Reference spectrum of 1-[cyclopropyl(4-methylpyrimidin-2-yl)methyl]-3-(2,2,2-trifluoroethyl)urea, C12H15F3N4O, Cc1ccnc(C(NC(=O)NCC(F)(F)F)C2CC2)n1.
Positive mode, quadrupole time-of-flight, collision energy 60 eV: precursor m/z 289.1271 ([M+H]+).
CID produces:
high (>30%):
131.061,132.069
mid (5-30%):
104.050,105.055,145.077,147.092
low (<5%):
77.039,78.035,80.050,91.042,95.061,108.069
CCS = 160.5
